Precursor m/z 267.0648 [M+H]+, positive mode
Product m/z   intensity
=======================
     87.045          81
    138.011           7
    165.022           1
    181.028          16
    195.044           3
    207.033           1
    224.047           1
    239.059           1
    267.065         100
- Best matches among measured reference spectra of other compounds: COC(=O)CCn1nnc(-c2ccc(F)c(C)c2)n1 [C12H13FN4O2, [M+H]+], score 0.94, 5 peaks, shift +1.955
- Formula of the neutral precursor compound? C11H11ClN4O2
- Top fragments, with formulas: 181.028 C7H6ClN4+; 87.045 C4H7O2+
- Resolved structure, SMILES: COC(=O)CCn1nnc(-c2ccc(Cl)cc2)n1
- Instrument: Bruker timsTOF Pro 2
- Which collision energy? 20 eV
- CCS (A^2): 159.4
